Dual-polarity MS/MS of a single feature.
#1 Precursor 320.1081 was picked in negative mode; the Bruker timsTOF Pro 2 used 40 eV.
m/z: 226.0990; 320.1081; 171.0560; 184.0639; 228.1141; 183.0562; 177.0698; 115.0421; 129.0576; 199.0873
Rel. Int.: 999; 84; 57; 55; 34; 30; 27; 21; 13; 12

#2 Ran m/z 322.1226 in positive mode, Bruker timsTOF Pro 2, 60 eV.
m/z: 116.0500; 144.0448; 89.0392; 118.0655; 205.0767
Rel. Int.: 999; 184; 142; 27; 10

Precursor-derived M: 321.1154 from 320.1081 as [M-H]-, 321.1153 from 322.1226 as [M+H]+.
formula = C15H19N3O3S
fragments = from the [M-H]- precursor, 228.1141 C13H14N3O-, 226.0990 C13H12N3O-, 184.0639 C11H8N2O-, 183.0562 C11H7N2O-, 171.0560 C10H7N2O-
smiles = CCS(=O)(=O)N1CCN(C(=O)c2ccc3[nH]ccc3c2)CC1
name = 5-[4-(ethanesulfonyl)piperazine-1-carbonyl]-1H-indole
